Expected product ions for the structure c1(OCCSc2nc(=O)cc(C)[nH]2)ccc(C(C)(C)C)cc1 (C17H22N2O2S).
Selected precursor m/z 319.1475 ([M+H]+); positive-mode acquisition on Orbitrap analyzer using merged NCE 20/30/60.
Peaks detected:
84.044|0.11
103.032|0.05
110.060|0.14
126.001|0.06
142.032|0.14
169.043|1.00
263.085|0.05
319.148|0.45
